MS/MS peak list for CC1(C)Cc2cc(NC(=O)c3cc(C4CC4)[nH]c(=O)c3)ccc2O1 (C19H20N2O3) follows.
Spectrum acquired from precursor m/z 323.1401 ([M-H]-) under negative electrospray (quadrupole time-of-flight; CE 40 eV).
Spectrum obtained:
134.0612|1000 188.0718|841 323.1403|572 268.0856|351 134.0247|171 106.0664|160 132.0453|121 133.0536|102 161.0842|56 267.0794|30
280.1344|20
CCS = 196.9
